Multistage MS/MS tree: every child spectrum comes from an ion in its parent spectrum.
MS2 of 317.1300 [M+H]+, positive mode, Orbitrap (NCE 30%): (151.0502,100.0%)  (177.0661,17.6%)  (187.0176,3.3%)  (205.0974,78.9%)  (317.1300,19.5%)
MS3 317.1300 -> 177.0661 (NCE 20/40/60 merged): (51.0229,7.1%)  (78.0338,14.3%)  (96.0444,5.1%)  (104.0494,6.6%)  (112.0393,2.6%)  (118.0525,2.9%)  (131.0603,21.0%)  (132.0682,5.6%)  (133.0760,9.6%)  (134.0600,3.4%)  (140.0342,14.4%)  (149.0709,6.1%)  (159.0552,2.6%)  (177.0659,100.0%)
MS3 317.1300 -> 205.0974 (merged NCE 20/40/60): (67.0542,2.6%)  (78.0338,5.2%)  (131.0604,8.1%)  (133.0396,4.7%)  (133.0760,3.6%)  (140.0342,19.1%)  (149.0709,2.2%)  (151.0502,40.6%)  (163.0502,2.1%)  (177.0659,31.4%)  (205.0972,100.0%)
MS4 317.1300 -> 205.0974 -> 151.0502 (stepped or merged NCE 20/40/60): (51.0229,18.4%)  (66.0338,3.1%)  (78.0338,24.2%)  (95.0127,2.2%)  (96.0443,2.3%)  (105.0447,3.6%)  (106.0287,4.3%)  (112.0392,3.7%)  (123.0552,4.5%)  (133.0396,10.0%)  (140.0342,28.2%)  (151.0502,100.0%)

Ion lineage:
C17H18FN2O3+ -(C8H9FO)-> C9H9N2O2+
C17H18FN2O3+ -(C6H5FO)-> C11H13N2O2+ -(C4H6)-> C7H7N2O2+
{"formula": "C17H17FN2O3", "smiles": "O=C(O)c1ccc(N2CCC(Oc3ccc(F)cc3)CC2)nc1", "name": "6-[4-(4-fluorophenoxy)piperidin-1-yl]pyridine-3-carboxylic acid"}
